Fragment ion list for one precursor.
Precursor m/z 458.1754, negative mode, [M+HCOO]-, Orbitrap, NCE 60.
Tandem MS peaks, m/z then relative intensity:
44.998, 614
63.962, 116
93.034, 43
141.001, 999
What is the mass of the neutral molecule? 413.1773
Formula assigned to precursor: C23H28N3O5S-
Identify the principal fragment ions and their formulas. 93.034 C6H5O-; 63.962 O2S-
Peak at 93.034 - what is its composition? C6H5O-
What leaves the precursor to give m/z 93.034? C17H23N3O4S
Chemical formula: C22H27N3O3S
Degrees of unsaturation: 11
Moieties: aniline nitrogen, sulfonamide, urea, benzene ring
Suggested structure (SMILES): O=C(Nc1ccc2c(c1)CCCN2S(=O)(=O)c1ccccc1)NC1CCCCC1
